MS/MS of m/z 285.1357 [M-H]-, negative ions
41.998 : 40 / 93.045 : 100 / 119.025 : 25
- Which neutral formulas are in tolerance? C15H18N4O2 (0.0 ppm), C7H20ClFN8O (-1.0 ppm), C12H22ClF3N2 (+2.2 ppm), C10H19ClN8 (+3.0 ppm), C14H22O6 (+4.7 ppm); 12 CHNOPSFCl formulas within 5 ppm
- Formula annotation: C15H18N4O2
- Which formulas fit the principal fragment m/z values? 119.025 C6H3N2O-, 93.045 C5H5N2-, 41.998 CNO-
- Propose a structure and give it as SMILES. C(=O)(Nc1ccncc1)c1cn(C)nc1C1CCOCC1
- MS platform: Orbitrap ID-X
- Energy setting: NCE 60
